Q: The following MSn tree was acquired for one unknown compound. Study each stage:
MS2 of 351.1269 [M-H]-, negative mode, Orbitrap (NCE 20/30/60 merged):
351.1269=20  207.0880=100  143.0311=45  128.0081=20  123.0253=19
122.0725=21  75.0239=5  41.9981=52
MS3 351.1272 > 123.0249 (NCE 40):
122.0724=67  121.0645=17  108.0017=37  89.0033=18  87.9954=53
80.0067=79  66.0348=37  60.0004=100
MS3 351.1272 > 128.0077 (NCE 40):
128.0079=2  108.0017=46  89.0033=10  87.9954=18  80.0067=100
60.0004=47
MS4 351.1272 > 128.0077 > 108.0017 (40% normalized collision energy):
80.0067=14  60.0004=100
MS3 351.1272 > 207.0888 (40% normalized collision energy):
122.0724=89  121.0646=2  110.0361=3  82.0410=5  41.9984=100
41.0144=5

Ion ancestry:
C16H17F2N4O3- -(C9H13FN4O2)-> C7H4FO-
C16H17F2N4O3- -(C10H15N4O2)-> C6H2F2O- -(FH)-> C6HFO-
C16H17F2N4O3- -(C7H6F2O)-> C9H11N4O2-
{"formula": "C16H18F2N4O3", "smiles": "C1(CNC(=O)c2c(F)ccc(OC)c2F)CCC(c2n[nH]c(C)n2)O1"}
